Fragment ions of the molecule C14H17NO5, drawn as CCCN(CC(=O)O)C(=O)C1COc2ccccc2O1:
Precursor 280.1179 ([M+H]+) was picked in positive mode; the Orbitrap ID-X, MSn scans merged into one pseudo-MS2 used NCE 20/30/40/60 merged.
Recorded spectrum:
m_z = [280.118,234.113,144.044,135.044,118.086,109.028,107.049,98.096,95.049,81.033,79.054,77.038,72.081,53.039,51.023,43.018]
rel = [7,6,5,100,42,7,21,7,11,26,8,8,34,11,6,40]
annotation = ["C14H18NO5+","C13H16NO3+","C9H6NO+","C8H7O2+","C5H12NO2+","C6H5O2+","C7H7O+","C6H12N+","C6H7O+","C5H5O+","C6H7+","C6H5+","C4H10N+","C4H5+","C4H3+","C2H3O+"]
